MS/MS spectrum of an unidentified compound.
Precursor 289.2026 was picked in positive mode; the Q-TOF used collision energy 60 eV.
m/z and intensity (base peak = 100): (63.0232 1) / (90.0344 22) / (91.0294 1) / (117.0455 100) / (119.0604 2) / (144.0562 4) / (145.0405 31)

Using [M+H]+, the arithmetic 289.2026 - 1.0073 gives 288.1953 Da for M.
Neutral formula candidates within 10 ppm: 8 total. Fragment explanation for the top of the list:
C16H24N4O +1.1 ppm, 100%
C13H25FN4O2 -2.9 ppm, 83%
C14H29N2O2P -4.7 ppm, 21%
C15H29ClN2O -5.3 ppm, 2%
With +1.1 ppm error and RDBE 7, C16H24N4O fits the fragments better than the alternatives.
Working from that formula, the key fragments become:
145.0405 C8H5N2O+, loss of C8H20N2
144.0562 C8H6N3+, loss of C8H19NO
117.0455 C7H5N2+, loss of C9H20N2O
Give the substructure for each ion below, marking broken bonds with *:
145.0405 *C(=O)c1ccc2nccn2c1
117.0455 *c1ccc2nccn2c1
In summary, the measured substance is CC(C)CC(CN(C)C)NC(=O)c1ccc2nccn2c1, of composition C16H24N4O.
